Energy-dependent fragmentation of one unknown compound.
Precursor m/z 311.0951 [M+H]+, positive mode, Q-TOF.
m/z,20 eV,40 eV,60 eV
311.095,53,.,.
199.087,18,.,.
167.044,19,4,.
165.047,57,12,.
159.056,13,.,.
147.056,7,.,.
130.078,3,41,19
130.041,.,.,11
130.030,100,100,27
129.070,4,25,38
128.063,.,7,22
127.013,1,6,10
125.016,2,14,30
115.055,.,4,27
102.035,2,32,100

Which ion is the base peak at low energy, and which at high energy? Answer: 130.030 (C8H4NO+) and 102.035 (C7H4N+), respectively.
Question: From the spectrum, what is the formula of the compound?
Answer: C18H15ClN2O
Question: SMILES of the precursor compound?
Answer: c1(Cl)ccc(C2CCCN2C(=O)c2ccc(C#N)cc2)cc1
